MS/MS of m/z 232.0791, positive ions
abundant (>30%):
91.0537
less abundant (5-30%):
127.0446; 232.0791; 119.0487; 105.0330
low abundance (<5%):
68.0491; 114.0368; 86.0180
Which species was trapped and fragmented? [M]+
Neutral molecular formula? C13H14NOS+
Connectivity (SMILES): Cc1sc[n+](CC(=O)c2ccccc2)c1C
Exam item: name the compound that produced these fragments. Alagebrium
MS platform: Orbitrap ID-X
Energy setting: NCE 45
